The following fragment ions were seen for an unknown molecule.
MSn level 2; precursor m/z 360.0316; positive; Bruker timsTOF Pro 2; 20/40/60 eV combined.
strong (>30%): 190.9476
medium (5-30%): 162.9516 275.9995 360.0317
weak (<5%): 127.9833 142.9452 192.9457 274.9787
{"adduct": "[M+H]+", "fragments": "275.9995 C11H9Cl2FNO2+; 190.9476 C7H2Cl2FO+; 162.9516 C6H2Cl2F+", "formula": "C14H12Cl2FN3O3", "groups": "amide, alcohol, benzene ring, pyrrolidine, aryl fluoride, aryl chloride", "smiles": "Cc1nnc(C2CC(O)CN2C(=O)c2cc(F)c(Cl)cc2Cl)o1"}
